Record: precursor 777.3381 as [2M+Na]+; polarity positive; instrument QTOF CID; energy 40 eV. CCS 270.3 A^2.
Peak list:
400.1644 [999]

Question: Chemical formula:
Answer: C22H23N3O3
